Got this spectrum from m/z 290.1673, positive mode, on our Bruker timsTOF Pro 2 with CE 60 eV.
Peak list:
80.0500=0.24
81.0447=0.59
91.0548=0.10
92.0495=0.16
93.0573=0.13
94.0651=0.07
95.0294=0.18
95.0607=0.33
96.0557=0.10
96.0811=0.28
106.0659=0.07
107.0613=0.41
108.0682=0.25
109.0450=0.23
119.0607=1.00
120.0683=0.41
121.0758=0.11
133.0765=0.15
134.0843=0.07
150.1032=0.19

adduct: [M+H]+
formula: C16H20FN3O
smiles: c1cc(C2CCCN(CCOc3ccc(F)cc3)C2)[nH]n1
